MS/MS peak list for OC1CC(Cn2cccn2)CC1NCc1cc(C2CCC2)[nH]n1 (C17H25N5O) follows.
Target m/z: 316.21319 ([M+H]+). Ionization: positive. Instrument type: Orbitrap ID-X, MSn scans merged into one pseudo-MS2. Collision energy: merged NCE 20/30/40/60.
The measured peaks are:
m/z 51.02291 ... 253 [C4H3+] / 53.03855 ... 120 [C4H5+] / 77.03849 ... 259 [C6H5+] / 79.05411 ... 96 [C6H7+] / 95.04906 ... 337 [C6H7O+] / 97.06470 ... 102 [C6H9O+] / 107.06031 ... 677 [C6H7N2+] / 114.09125 ... 687 [C6H12NO+] / 135.09159 ... 999 [C8H11N2+] / 153.10213 ... 100 [C8H13N2O+] / 182.12881 ... 109 [C9H16N3O+] / 248.17577 ... 738 [C14H22N3O+]
